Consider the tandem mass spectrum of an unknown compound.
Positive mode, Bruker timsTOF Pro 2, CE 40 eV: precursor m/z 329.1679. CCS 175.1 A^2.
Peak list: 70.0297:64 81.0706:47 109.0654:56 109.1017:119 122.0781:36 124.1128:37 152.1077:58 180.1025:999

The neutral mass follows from [M+H]+ as 329.1679 - 1.0073 = 328.1606 Da.
Even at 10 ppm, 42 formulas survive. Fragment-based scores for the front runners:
C9H22F2N8OS +0.3 ppm, 100%
C11H20N8O4 -0.4 ppm, 100%
C16H22F2N2O3 +2.4 ppm, 100%
C16H25FN2O2S -4.4 ppm, 100%
C9H19F3N8O2 +7.1 ppm, 100%
Fragment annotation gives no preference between C16H22F2N2O3 and C11H20N8O4; C16H22F2N2O3 is the formula (+2.4 ppm, RDBE 6).
The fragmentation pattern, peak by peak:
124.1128 C8H14N+, loss of C8H9F2NO3
122.0781 C5H10F2N+, loss of C11H13NO3
81.0706 C6H9+, loss of C10H14F2N2O3
70.0297 C3H4NO+, loss of C13H19F2NO2
Explained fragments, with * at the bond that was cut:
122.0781 *N1CC(CC(F)F)C1
81.0706 *C1CCCCC1*
We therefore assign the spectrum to CC(C(=O)N1CC(CC(F)F)C1)N1C(=O)C2CCCCC2C1=O, a compound of formula C16H22F2N2O3.
